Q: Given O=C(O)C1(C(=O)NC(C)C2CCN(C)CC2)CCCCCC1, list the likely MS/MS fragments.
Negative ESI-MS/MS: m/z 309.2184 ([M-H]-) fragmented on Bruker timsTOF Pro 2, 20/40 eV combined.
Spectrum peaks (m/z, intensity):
strong (>30%): 265.228
medium (5-30%): 140.110 [C8H14NO-] 263.216 [C16H27N2O-]
weak (<5%): 247.217
Collision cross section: 183.3
